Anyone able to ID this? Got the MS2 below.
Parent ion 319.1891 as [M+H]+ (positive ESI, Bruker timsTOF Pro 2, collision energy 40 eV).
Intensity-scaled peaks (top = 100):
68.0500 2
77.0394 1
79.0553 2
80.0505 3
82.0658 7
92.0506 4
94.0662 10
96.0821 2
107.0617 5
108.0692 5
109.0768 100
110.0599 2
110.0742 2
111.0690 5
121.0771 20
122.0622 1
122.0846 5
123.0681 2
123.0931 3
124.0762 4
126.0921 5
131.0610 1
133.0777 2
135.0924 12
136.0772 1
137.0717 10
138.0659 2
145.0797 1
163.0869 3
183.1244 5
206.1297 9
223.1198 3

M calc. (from [M+H]+): 319.1891 - 1.0073 = 318.1818 Da
There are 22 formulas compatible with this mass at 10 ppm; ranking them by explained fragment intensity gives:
C15H22N6O2 +4.4 ppm, 99%
C10H20F2N10 -7.0 ppm, 94%
C13H27N4O3P -0.8 ppm, 92%
In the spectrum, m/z 223.1198 is attributed to C10H15N4O2+ from C15H22N6O2, which C10H20F2N10 cannot reproduce.
The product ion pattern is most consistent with C15H22N6O2 (mass error +4.4 ppm, RDBE 8).
Candidate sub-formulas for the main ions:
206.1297 C11H16N3O+, loss of C4H7N3O
183.1244 C8H15N4O+, loss of C7H8N2O
137.0717 C7H9N2O+, loss of C8H14N4O
121.0771 C7H9N2+, loss of C8H14N4O2
109.0768 C6H9N2+, loss of C9H14N4O2
94.0662 C6H8N+, loss of C9H15N5O2
82.0658 C5H8N+, loss of C10H15N5O2
Conclusion: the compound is COC1CN(C(=O)Cn2nc(C)cc2C)CC1c1cn(C)nn1, formula C15H22N6O2.
